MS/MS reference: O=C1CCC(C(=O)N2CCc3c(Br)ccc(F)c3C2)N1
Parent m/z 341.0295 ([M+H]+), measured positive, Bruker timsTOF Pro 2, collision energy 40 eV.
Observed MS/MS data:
Intense [>30%]: 84.0441 [C4H6NO+], 229.9976 [C9H10BrFN+]. Moderate [5-30%]: 151.0788 [C9H10FN+]. Faint [<5%]: 134.0529 [C9H7F+], 200.9726 [C8H7BrF+].
